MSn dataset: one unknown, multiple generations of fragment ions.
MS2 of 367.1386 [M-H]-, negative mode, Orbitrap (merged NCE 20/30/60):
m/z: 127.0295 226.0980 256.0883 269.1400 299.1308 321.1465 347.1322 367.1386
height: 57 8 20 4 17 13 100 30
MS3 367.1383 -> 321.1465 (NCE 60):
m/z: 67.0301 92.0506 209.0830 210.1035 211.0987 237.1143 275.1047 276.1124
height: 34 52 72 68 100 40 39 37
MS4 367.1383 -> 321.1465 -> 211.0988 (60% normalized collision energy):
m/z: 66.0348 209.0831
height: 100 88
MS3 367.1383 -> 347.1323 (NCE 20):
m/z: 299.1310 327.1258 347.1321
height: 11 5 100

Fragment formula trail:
C17H18F3N4O2- -(NO2)-> C17H18F3N3-
C17H18F3N4O2- -(FH)-> C17H17F2N4O2-
1. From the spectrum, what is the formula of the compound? C17H19F3N4O2
2. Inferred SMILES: CN1CC=C(CNC(=O)c2ccc3c(c2)[nH]c(=O)n3CC(F)(F)F)CC1
